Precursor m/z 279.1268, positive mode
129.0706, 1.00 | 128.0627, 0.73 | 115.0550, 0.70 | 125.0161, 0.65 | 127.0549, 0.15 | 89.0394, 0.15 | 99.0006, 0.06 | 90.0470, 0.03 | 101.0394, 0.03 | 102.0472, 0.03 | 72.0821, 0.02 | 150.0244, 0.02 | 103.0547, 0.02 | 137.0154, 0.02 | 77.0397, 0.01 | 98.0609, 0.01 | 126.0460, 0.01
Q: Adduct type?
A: [M+H]+
Q: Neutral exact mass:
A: 278.1186
Q: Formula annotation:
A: C15H19ClN2O
Q: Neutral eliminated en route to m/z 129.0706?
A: C5H11ClN2O
Q: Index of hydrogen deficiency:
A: 7
Q: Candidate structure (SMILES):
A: O=C(NC1CC(c2ccccc2Cl)C1)N1CCCC1
Q: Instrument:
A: Bruker timsTOF Pro 2
Q: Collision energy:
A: 60 eV
